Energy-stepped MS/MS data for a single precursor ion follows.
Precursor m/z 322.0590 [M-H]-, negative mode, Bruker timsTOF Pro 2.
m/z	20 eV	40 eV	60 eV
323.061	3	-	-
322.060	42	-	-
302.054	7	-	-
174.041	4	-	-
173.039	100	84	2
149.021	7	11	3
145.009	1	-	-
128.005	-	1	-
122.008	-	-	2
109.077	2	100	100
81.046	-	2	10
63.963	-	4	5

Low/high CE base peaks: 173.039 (C6H9N2O2S-) / 109.077 (C6H9N2-).
Fragments: 173.039 C6H9N2O2S-, 109.077 C6H9N2-, 81.046 C4H5N2-
Formula: C10H12F3N5O2S
Name: 1-ethyl-2-methyl-N-[3-(trifluoromethyl)-1H-pyrazol-4-yl]-1H-imidazole-4-sulfonamide
Smiles: CCn1cc(S(=O)(=O)Nc2c[nH]nc2C(F)(F)F)nc1C
